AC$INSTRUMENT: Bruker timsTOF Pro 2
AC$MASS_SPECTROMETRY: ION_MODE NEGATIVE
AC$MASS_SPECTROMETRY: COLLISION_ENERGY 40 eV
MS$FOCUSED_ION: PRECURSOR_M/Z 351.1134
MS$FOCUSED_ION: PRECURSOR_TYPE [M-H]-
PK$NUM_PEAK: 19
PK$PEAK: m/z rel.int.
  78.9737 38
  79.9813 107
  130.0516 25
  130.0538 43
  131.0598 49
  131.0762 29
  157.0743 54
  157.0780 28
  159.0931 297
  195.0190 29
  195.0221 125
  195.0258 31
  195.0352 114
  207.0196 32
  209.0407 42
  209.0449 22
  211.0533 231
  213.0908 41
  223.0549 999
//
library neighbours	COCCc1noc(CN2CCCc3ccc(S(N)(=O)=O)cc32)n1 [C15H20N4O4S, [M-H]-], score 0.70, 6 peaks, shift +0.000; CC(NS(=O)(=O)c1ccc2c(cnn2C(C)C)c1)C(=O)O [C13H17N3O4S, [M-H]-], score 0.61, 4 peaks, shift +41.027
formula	C15H20N4O4S
precursor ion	C15H19N4O4S-
fragments	223.0549 C10H11N2O2S-; 211.0533 C9H11N2O2S-; 195.0221 C8H7N2O2S-
smiles	COC(C)c1noc(CN2CCCc3ccc(S(N)(=O)=O)cc32)n1
